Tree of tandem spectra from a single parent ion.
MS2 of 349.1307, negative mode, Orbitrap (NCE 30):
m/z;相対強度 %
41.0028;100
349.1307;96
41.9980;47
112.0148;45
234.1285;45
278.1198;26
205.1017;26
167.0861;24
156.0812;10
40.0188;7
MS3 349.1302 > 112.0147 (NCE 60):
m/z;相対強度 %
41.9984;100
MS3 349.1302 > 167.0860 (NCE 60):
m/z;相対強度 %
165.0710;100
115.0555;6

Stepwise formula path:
C19H17N4O3- -(C16H15NO)-> C3H2N3O2-
C19H17N4O3- -(C6H6N4O3)-> C13H11-
1. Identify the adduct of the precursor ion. [M-H]-
2. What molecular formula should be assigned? C19H18N4O3
3. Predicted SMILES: O=C(NCCC(c1ccccc1)c1ccccc1)c1n[nH]c(=O)[nH]c1=O
